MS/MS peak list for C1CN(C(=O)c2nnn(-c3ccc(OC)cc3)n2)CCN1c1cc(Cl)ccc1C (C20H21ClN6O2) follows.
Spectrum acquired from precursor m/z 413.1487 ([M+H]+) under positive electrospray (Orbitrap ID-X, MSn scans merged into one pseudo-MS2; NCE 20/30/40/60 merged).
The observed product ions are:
262.0742 1.00
108.0442 0.81
123.0676 0.80
237.0789 0.64
80.0493 0.64
207.0683 0.50
122.0598 0.46
234.0793 0.22
413.1495 0.18
95.0489 0.16
53.0385 0.14
83.0601 0.14
208.0762 0.14
56.0493 0.13
117.0571 0.13
250.0867 0.11
131.0728 0.11
149.0706 0.10
168.0574 0.10
70.0285 0.10
